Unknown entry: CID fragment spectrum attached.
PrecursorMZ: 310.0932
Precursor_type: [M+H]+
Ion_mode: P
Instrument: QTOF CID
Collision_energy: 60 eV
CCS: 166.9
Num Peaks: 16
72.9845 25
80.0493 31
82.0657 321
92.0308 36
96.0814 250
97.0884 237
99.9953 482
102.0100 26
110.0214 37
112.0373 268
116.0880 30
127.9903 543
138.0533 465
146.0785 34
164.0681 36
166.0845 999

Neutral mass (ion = [M+H]+): 310.0932 - 1.0073 = 309.0859 Da.
Got 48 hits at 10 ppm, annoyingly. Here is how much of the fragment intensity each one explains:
C12H15ClF3N3O +1.1 ppm, 100%
C11H15F3N3O2P +1.7 ppm, 100%
C10H12ClN9O +1.9 ppm, 98%
C9H12N9O2P +2.5 ppm, 98%
C8H17ClN7O2P -3.4 ppm, 97%
Fragment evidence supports C12H15ClF3N3O and C11H15F3N3O2P equally; accepted formula C12H15ClF3N3O at +1.1 ppm with RDBE 5.
Product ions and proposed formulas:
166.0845 C7H11F3N+, loss of C5H5ClN2O
138.0533 C5H7F3N+, loss of C7H9ClN2O
127.9903 C5H3ClNO+, loss of C7H13F3N2
112.0373 C3H5F3N+, loss of C9H11ClN2O
110.0214 C3H3F3N+, loss of C9H13ClN2O
99.9953 C4H3ClN+, loss of C8H13F3N2O
97.0884 C6H11N+, loss of C6H5ClF3N2O
96.0814 C6H10N+, loss of C6H6ClF3N2O
82.0657 C5H8N+, loss of C7H8ClF3N2O
Parts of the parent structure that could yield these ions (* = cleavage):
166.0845 *C1CCC(C(F)(F)F)N(C)C1
127.9903 *C(=O)c1cc(Cl)c[nH]1
112.0373 *C(N(*)C)C(F)(F)F
110.0214 *C(N(*)C)C(F)(F)F
Structure: CN1CC(NC(=O)c2cc(Cl)c[nH]2)CCC1C(F)(F)F (C12H15ClF3N3O).
